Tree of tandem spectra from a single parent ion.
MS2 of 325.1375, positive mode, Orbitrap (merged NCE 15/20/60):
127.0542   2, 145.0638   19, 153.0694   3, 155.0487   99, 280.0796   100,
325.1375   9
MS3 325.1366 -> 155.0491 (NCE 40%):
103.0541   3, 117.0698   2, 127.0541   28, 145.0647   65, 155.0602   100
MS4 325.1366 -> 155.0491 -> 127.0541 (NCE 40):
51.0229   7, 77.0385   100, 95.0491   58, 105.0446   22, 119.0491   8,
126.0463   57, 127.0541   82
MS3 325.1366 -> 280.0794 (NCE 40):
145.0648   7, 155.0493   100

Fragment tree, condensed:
C19H21N2OS+ -(C8H14N2S)-> C11H7O+ -(CO)-> C10H7+
C19H21N2OS+ -(C2H7N)-> C17H14NOS+
Q: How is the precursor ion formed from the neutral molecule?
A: [M+H]+
Q: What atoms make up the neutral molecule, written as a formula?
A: C19H20N2OS
Q: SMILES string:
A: CN(C)C(CNC(=O)c1cccc2ccccc12)c1cccs1
